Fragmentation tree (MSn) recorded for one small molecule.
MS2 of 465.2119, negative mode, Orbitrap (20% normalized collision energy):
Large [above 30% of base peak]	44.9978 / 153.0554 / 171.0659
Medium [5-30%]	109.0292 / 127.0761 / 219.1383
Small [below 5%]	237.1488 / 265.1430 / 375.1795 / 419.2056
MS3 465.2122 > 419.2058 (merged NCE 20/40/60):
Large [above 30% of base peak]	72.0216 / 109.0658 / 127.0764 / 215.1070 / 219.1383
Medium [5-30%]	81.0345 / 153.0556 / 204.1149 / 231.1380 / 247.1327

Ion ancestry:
C24H33O9- -(CH2O2)-> C23H31O7-
1. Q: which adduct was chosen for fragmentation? [M+HCOO]-
2. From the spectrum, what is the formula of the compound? C23H32O7
3. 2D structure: CC(O)C(O)C=CC=CC(=O)OC1C=C2COC(=O)C2(O)C2(C)CCCC(C)(C)C12
4. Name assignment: threo-6'-Hydroxyustusolate C
5. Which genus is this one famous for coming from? Aspergillus
